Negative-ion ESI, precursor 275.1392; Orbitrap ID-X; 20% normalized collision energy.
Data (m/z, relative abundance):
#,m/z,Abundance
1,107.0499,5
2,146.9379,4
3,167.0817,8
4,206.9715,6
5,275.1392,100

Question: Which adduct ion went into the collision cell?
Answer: [M-H]-
Question: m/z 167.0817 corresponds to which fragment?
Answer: C8H11N2O2-
Question: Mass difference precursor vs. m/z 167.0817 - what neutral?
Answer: C7H8O
Question: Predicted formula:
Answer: C15H20N2O3
Question: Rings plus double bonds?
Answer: 7
Question: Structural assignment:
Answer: CNC(=O)C1CCCCN1C(=O)c1ccc(C)c(O)c1
